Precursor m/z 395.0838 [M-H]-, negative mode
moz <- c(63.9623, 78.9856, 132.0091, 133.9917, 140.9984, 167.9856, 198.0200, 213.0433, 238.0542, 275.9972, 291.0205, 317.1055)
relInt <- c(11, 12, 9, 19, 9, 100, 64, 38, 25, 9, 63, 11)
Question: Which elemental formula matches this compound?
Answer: C18H21ClN2O4S
Question: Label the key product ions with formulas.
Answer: 291.0205 C10H12ClN2O4S-; 238.0542 C11H12NO3S-; 213.0433 C9H10ClN2O2-; 167.9856 C7H3ClNO2-; 133.9917 C3H4NO3S-
Question: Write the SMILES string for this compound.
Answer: COc1ccc(NC(=O)CN(CCc2ccccc2)S(C)(=O)=O)cc1Cl
Question: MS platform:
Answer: Orbitrap ID-X, MSn scans merged into one pseudo-MS2
Question: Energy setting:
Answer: NCE 15/20/30/40/60 merged
